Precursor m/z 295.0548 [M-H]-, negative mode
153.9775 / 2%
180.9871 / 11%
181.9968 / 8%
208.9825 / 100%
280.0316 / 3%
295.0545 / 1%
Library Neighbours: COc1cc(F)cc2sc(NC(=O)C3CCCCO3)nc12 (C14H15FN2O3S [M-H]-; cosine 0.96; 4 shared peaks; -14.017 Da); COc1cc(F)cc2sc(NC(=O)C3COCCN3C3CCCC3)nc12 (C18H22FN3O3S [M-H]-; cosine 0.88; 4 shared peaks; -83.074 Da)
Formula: C13H13FN2O3S
Neutral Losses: CH3 (a methyl radical) to 280.0316
Smiles: COc1cc(F)cc2sc(NC(=O)C3CCCO3)nc12
Instrument: Bruker timsTOF Pro 2
Collision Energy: 40 eV
Ccs: 166.3
